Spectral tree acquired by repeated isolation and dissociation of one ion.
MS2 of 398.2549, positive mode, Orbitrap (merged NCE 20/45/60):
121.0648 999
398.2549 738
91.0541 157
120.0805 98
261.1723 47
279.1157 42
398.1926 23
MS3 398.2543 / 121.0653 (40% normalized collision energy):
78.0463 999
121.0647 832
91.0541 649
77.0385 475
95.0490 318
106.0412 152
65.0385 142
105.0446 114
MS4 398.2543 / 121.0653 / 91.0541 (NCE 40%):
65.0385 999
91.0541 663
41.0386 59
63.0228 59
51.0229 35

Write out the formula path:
C22H32N5O2+, minus C14H23N5O gives C8H9O+, minus CH2O gives C7H7+
{"adduct": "[M+H]+", "formula": "C22H31N5O2", "smiles": "CCNc1cc(N2CCC(CCC(=O)NCc3ccc(OC)cc3)CC2)ncn1", "name": "3-{1-[6-(ETHYLAMINO)PYRIMIDIN-4-YL]PIPERIDIN-4-YL}-N-[(4-METHOXYPHENYL)METHYL]PROPANAMIDE"}
